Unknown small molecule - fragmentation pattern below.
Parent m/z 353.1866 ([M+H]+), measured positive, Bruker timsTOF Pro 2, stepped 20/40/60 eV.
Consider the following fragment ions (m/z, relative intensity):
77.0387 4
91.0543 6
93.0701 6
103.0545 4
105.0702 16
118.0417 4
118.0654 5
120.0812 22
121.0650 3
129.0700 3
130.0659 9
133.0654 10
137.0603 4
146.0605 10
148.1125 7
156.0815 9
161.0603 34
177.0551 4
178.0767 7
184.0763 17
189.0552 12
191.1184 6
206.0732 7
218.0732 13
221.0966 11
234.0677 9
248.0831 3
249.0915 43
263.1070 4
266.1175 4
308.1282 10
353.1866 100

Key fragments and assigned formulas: 308.1282 C19H18NO3+, 249.0915 C17H13O2+, 189.0552 C11H9O3+, 161.0603 C10H9O2+, 146.0605 C9H8NO+, 133.0654 C9H9O+, 120.0812 C8H10N+, 105.0702 C8H9+
What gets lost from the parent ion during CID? C2H7N (dimethylamine or ethylamine) to 308.1282
Molecular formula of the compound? C21H24N2O3
How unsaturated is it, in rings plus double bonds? 11
Any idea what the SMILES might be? COc1ccc2c(CC(=O)NCc3ccccc3CN(C)C)coc2c1
